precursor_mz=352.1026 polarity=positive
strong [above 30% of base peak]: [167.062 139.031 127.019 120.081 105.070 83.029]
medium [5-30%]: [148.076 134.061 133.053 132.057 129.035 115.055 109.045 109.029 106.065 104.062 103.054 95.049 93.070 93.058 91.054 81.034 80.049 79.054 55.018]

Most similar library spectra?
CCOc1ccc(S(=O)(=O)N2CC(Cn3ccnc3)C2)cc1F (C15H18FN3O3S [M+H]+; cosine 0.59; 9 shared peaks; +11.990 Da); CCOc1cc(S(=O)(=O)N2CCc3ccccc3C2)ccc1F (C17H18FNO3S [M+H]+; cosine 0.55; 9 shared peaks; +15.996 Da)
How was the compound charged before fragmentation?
[M+H-H2O]+
Anyone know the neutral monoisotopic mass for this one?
369.1046
Possible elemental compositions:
C12H21ClF5N3S (-1.6 ppm), C15H14F3N5O3 (+2.7 ppm), C11H22F3NO7S (-2.8 ppm), C15H17F2N5O2S (-3.3 ppm), C17H20FNO5S (+3.4 ppm); 52 CHNOPSFCl formulas within 5 ppm
Give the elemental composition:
C17H20FNO5S
Top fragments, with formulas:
148.076 C9H10NO+; 132.057 C9H8O+; 120.081 C8H10N+; 106.065 C7H8N+; 105.070 C8H9+; 103.054 C8H7+; 83.029 C5H4F+; 79.054 C6H7+
Compound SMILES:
CCOc1ccc(S(=O)(=O)NCC(O)(c2ccco2)C2CC2)cc1F
Which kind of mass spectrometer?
Orbitrap ID-X
Collision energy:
60% (normalized)
